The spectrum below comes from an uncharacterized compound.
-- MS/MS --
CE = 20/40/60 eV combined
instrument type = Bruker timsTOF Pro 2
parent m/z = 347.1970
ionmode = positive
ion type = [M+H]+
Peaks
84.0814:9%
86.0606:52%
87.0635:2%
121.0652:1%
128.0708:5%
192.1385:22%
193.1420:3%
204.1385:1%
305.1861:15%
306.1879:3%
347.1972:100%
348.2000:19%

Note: [M+H]+ assumed; M = 347.1970 - 1.0073 = 346.1897 Da.
Elemental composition C19H26N2O4 (+1.3 ppm, RDBE 8), picked from 39 formulas within 10 ppm.
The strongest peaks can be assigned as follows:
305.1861 C17H25N2O3+, loss of ketene (C2H2O)
192.1385 C12H18NO+, loss of C7H9NO3
128.0708 C6H10NO2+, loss of C13H17NO2
86.0606 C4H8NO+, loss of C15H19NO3
84.0814 C5H10N+, loss of C14H17NO4; tetrahydropyridinium (piperidine type)
Substructure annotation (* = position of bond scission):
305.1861 *N1CCOC(C(=O)N2CCC(c3ccc(OC)cc3)CC2)C1
192.1385 *N1CCC(c2ccc(OC)cc2)CC1
128.0708 *C1CN(C(C)=O)CCO1
84.0814 *C1CCN(*)CC1
Correct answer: COc1ccc(C2CCN(C(=O)C3CN(C(C)=O)CCO3)CC2)cc1 with formula C19H26N2O4
